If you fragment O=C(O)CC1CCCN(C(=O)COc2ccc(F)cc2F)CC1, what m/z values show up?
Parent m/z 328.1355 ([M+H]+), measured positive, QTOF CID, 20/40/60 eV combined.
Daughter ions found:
# Mass | Relative intensity | label
96.082 | 10 | C6H10N+
98.097 | 14 | C6H12N+
140.108 | 40 | C8H14NO+
142.087 | 22 | C7H12NO2+
156.103 | 10 | C8H14NO2+
282.131 | 82 | C15H18F2NO2+
310.125 | 22 | C16H18F2NO3+
328.135 | 100 | C16H20F2NO4+
